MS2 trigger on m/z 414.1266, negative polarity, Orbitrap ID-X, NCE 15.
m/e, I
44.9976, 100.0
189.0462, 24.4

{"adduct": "[M+HCOO]-", "formula": "C20H17F2N3O2", "smiles": "c1cc(F)ccc1-c1ccc(OCCNC(=O)Cc2ccc(F)cc2)nn1"}
